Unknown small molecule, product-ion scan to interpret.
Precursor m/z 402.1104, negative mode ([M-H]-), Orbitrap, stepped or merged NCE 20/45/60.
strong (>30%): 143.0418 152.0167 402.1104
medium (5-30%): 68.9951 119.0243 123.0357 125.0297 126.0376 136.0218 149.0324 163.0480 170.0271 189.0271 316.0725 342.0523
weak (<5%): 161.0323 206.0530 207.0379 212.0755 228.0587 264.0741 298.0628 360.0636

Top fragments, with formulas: 298.0628 C13H11F3N3S-; 123.0357 C6H4FN2-; 68.9951 CF3-
Neutral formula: C17H20F3N3O3S
Anyone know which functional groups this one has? ester, amide, thiophene, pyrazole, trifluoromethyl
Proposed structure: Cc1sc(NC(=O)Cn2nc(C(F)(F)F)cc2C)c(C(=O)OC(C)C)c1C
